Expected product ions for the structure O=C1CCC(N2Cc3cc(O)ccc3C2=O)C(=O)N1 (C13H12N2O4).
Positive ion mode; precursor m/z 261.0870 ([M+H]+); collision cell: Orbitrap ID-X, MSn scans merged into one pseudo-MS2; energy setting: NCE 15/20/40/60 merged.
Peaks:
moz = [261.0879, 188.0709, 160.0759, 150.0551, 132.0445, 107.0492, 105.0336, 104.0495, 95.0492, 84.0444, 77.0386, 51.0230];
I = [4, 6, 3, 100, 29, 6, 5, 3, 14, 2, 13, 13];
ion = ["C13H13N2O4+", "C11H10NO2+", "C10H10NO+", "C8H8NO2+", "C8H6NO+", "C7H7O+", "C7H5O+", "C7H6N+", "C6H7O+", "C4H6NO+", "C6H5+", "C4H3+"]
